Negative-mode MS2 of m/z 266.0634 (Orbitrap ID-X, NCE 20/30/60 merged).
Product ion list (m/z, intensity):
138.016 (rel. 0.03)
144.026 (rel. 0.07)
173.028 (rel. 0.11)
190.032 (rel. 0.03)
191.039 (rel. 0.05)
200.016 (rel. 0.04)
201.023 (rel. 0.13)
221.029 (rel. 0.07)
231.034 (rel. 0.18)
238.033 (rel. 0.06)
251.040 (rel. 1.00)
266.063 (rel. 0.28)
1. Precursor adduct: [M-H]-
2. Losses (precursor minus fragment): CH3 (a methyl radical) to 251.040
3. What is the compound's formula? C13H11F2NO3
4. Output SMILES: COC(=O)c1c[nH]c(-c2ccc(F)cc2F)c1OC
5. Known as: Methyl 5-(2,4-difluorophenyl)-4-methoxy-1H-pyrrole-3-carboxylate
